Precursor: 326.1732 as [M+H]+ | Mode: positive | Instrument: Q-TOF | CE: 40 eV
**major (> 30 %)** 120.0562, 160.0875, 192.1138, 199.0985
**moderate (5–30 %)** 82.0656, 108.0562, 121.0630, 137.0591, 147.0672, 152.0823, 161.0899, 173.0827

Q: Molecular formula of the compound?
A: C16H19N7O
Q: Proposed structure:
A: COC1CC(CNc2nc(C)cc(C#N)n2)N(c2ccncn2)C1
